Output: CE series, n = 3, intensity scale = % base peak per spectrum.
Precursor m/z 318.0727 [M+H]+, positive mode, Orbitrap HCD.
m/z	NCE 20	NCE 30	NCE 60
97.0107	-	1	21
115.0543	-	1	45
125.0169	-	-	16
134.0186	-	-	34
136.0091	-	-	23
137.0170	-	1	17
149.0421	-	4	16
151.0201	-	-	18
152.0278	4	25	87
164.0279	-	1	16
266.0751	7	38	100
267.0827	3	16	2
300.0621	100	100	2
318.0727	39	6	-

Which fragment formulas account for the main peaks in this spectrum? 300.0621 C15H14N3S2+, 164.0279 C7H6N3S+, 152.0278 C6H6N3S+, 151.0201 C6H5N3S+, 149.0421 C9H9S+, 137.0170 C6H5N2S+, 136.0091 C6H4N2S+, 134.0186 C8H6S+. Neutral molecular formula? C15H15N3OS2. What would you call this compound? 1-cyclopropyl-2-({[1,3]thiazolo[4,5-c]pyridin-2-yl}amino)-1-(thiophen-2-yl)ethan-1-ol. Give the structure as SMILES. OC(CNc1nc2cnccc2s1)(c1cccs1)C1CC1.
